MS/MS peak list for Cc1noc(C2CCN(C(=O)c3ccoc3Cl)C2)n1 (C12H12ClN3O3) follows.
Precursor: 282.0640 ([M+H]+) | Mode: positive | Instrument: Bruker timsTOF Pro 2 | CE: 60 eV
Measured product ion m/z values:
72.9848 <0.45> [C3H2Cl+] 86.9640 <0.69> 92.9977 <0.03> [C5HO2+] 100.9796 <0.11> [C4H2ClO+] 128.9744 <1.00> [C5H2ClO2+]
Ion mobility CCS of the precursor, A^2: 157.5
